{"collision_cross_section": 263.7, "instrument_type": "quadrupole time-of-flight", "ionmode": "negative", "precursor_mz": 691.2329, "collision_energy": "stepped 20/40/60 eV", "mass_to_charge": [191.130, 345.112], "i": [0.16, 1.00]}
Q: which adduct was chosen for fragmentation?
[2M-H]-
Chemical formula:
C17H19ClN4O2
Fragment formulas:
191.130 C10H15N4-
Please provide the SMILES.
O=C(c1ccc(O)c(Cl)c1)N1CCC(c2n[nH]c(C3CC3)n2)CC1
